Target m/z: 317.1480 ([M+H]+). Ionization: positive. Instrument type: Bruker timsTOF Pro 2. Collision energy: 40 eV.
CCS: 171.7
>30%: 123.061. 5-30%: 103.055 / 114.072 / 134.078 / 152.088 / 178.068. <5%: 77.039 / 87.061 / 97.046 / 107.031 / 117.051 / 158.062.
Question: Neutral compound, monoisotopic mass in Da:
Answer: 316.1399
Question: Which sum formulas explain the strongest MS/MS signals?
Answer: 178.068 C7H10F2NO2+; 152.088 C6H12F2NO+; 134.078 C6H10F2N+; 123.061 C8H8F+; 114.072 C6H9FN+; 103.055 C8H7+; 77.039 C3H6FO+
Question: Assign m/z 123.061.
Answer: C8H8F+
Question: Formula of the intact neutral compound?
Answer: C15H19F3N2O2
Question: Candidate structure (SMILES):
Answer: c1c(CNC(=O)N2CCC(O)(C(F)F)CC2)ccc(F)c1C
Question: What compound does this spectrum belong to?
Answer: 4-(difluoromethyl)-N-[(4-fluoro-3-methylphenyl)methyl]-4-hydroxypiperidine-1-carboxamide
